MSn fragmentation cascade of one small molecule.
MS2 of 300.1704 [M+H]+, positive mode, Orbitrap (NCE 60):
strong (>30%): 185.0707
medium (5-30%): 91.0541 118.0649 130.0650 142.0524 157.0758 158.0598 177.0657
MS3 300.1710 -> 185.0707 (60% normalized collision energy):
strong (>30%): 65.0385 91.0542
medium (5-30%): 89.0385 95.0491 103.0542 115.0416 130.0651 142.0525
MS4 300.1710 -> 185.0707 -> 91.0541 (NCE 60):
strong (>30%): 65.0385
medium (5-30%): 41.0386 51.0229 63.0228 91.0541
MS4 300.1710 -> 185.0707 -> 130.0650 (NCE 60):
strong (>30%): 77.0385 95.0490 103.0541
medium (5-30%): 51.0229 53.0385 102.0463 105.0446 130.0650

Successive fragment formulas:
C17H22N3O2+ -(C6H13NO)-> C11H9N2O+ -(C4H2N2O)-> C7H7+
C17H22N3O2+ -(C6H13NO)-> C11H9N2O+ -(C2HNO)-> C9H8N+
What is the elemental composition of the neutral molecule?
C17H21N3O2
Resolved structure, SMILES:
O=C(NCC1CCCOC1)c1cnn(-c2ccccc2C)c1
